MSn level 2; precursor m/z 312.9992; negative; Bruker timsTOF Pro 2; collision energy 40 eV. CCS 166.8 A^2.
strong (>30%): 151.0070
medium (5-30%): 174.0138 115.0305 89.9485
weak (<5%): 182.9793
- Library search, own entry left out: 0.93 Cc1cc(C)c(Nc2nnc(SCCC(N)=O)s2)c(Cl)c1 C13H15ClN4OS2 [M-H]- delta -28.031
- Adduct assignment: [M-H]-
- Formula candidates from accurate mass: C11H11ClN4OS2 (+0.6 ppm), C15H6O8 (+0.7 ppm), C16H5ClF2N2O (+2.0 ppm); 88 CHNOPSFCl formulas within 10 ppm
- Which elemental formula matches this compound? C11H11ClN4OS2
- Top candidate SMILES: NC(=O)CCSc1nnc(Nc2ccccc2Cl)s1
